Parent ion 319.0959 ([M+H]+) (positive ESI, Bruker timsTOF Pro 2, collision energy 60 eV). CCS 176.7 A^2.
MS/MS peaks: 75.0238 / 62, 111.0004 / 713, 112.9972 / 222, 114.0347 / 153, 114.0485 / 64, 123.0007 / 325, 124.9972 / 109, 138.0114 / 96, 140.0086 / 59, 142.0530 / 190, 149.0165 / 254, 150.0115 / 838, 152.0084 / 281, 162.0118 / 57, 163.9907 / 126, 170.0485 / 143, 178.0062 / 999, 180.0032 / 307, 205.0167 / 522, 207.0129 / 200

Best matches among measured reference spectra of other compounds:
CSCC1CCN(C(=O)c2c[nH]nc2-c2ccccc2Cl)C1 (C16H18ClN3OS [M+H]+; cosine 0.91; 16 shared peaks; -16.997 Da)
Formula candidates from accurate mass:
C15H15ClN4O2 (+0.8 ppm), C15H23ClOS2 (+2.3 ppm), C12H16ClFN4O3 (-2.7 ppm), C7H20Cl2N8S (-7.1 ppm); 76 CHNOPSFCl formulas within 10 ppm
So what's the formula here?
C15H15ClN4O2
Assigned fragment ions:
205.0167 C10H6ClN2O+, 162.0118 C9H5ClN+, 142.0530 C9H6N2+, 111.0004 C6H4Cl+, 75.0238 C6H3+
What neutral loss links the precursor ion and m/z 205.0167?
C5H10N2O
What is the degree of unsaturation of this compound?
10
Connectivity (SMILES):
O=C1CCC(CNC(=O)c2c[nH]nc2-c2cccc(Cl)c2)N1
